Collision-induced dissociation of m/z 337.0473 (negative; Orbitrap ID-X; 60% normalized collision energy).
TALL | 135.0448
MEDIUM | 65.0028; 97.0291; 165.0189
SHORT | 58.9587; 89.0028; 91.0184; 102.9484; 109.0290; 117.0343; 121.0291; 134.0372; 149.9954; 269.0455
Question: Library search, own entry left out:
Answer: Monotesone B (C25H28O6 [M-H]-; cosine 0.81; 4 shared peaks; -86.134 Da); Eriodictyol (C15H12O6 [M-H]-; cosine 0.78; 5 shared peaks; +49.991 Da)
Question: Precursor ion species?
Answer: [M+Cl]-
Question: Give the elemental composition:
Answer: C16H14O6
Question: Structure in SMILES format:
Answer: COc1cc(O)c2c(c1)OC(c1cc(O)cc(O)c1)CC2=O
Question: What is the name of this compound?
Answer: Blumeatin
Question: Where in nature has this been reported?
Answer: Vitex agnus-castus, Dodonaea viscosa
